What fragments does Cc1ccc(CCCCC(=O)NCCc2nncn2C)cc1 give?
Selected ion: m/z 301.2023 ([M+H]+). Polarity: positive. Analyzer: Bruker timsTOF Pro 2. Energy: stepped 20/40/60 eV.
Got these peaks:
+++, >30%:
98.0719	110.0720	127.0988
++, 5-30%:
105.0705	131.0859	301.2025
+, <5%:
91.0544	116.0625	283.1922
Ion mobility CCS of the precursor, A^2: 170.7
